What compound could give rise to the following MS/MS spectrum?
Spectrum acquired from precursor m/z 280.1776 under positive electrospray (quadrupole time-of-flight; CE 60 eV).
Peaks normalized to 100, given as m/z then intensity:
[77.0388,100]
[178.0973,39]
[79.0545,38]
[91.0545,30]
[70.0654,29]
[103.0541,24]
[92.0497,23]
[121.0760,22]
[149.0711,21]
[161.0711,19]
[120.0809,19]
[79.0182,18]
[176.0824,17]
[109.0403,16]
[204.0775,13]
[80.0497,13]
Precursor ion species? [M+H]+. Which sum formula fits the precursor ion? C13H22N5O2+. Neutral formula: C13H21N5O2. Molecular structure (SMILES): CC(C)NC(=O)N1CCCC(c2cc(C(N)=O)[nH]n2)C1. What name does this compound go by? 3-(5-carbamoyl-1H-pyrazol-3-yl)-N-(propan-2-yl)piperidine-1-carboxamide.
